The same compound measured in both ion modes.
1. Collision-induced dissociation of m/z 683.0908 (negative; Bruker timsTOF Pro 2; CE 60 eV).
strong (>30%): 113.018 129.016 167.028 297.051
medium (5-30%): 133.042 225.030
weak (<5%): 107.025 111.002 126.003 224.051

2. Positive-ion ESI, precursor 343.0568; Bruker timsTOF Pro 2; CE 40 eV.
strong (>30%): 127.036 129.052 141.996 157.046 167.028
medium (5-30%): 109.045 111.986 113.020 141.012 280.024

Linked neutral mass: 342.0490 from 683.0908 as [2M-H]-; 342.0495 from 343.0568 as [M+H]+
Formula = C14H12F2N2O4S
Fragments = from the [2M-H]- precursor, 297.051 C13H11F2N2O2S-, 129.016 C6H3F2O-, 113.018 C4H5N2S-, 111.002 C4H3N2S-
Smiles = CC(Oc1ccc(F)c(F)c1)C(=O)NCc1nc(C(=O)O)cs1
